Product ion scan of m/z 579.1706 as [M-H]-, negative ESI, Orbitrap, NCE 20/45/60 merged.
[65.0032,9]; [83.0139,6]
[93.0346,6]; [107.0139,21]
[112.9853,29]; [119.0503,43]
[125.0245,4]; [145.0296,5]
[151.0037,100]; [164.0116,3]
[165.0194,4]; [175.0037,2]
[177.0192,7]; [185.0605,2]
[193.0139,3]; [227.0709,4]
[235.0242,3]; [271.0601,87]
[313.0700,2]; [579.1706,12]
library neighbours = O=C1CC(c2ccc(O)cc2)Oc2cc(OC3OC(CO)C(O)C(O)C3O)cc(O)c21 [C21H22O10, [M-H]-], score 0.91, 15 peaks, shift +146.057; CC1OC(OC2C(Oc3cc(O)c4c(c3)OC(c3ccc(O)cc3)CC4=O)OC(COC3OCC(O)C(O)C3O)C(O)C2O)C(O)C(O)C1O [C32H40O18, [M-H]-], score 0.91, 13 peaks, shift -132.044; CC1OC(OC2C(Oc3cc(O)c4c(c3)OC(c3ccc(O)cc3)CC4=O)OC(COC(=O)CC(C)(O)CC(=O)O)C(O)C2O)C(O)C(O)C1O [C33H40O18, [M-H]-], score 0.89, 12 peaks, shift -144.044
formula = C27H32O14
rdbe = 12
np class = Shikimates and Phenylpropanoids; Flavonoids; Flavanones
smiles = CC1OC(OCC2OC(Oc3cc(O)c4c(c3)OC(c3ccc(O)cc3)CC4=O)C(O)C(O)C2O)C(O)C(O)C1O
name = Naringenin-7-O-rutinoside
reported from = Citrus reticulata, Citrus deliciosa, Citrus unshiu, Citrus maxima and others
